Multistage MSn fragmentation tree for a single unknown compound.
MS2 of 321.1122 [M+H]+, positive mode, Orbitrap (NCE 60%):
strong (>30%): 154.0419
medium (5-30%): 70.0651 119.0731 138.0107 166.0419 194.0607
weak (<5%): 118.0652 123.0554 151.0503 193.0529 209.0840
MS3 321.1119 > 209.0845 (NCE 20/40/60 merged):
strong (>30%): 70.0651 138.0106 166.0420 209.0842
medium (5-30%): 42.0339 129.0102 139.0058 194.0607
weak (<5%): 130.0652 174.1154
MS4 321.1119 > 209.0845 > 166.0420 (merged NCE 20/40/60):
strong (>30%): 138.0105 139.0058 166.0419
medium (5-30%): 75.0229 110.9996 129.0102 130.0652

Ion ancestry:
C15H18ClN4O2+ -(C4H4N2O2)-> C11H14ClN2+ -(C2H5N)-> C9H9ClN+
FORMULA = C15H17ClN4O2
SMILES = O=c1cc(CN2CCN(c3ccc(Cl)cc3)CC2)[nH]c(=O)[nH]1
